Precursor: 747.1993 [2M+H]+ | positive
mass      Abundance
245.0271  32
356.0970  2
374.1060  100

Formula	C19H19NO5S
Precursor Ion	C38H39N2O10S2+
Smiles	CC1(C(=O)O)CCN(C(=O)c2ccc(-c3ccc4c(c3)OCCO4)s2)C1
Instrument	Bruker timsTOF Pro 2
Collision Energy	40 eV
Ccs	264.3
